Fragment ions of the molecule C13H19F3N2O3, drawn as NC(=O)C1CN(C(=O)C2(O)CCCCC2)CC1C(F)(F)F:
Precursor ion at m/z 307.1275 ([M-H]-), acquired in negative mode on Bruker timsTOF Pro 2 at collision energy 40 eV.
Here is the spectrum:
strong (>30%): 121.040 142.087
medium (5-30%): 122.023 97.066 112.018
weak (<5%): 106.032 124.020 106.064 268.122 66.035 92.014 106.029 141.048
